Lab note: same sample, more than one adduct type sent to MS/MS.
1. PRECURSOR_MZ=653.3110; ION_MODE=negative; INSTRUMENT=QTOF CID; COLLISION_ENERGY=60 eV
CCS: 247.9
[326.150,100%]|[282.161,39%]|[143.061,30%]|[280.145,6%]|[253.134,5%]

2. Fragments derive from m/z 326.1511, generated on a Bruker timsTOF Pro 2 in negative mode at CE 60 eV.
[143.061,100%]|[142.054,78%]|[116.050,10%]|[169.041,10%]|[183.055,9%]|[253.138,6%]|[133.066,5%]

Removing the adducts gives 327.1591 from 653.3110 as [2M-H]-, 327.1584 from 326.1511 as [M-H]-.
Q: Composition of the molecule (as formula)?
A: C18H21N3O3
Q: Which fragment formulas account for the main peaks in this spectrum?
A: from the [M-H]- precursor, 183.055 C11H7N2O-, 169.041 C10H5N2O-, 143.061 C9H7N2-, 142.054 C9H6N2-, 116.050 C8H6N-
Q: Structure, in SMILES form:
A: O=C(O)CCC1CCCN(C(=O)c2ccc(-n3cccn3)cc2)C1
